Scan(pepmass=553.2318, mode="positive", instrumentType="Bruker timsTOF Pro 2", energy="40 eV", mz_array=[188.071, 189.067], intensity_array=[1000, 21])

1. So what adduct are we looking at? [2M+H]+
2. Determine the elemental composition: C14H16N2O4
3. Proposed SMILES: c1(N2CCCC2=O)ccc(C(=O)OCC(=O)NC)cc1
